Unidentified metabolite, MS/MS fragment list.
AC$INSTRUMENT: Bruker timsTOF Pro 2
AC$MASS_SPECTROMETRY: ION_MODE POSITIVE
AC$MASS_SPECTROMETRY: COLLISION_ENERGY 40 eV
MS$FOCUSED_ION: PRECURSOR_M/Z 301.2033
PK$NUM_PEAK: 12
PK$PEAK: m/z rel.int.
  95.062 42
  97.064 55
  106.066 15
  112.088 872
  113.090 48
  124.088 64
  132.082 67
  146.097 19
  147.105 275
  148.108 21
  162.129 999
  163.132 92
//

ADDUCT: [M+H]+
FORMULA: C17H24N4O
NAME: 2-[(4-tert-butylphenyl)amino]-N-(1,3-dimethyl-1H-pyrazol-5-yl)acetamide
SMILES: Cc1cc(NC(=O)CNc2ccc(C(C)(C)C)cc2)n(C)n1
